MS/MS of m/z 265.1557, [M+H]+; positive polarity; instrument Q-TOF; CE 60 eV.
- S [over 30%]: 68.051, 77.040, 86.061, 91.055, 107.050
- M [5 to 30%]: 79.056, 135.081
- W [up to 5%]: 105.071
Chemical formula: C14H20N2O3
Suggested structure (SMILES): CCOc1cccc(CNC(=O)C2CC(O)CN2)c1
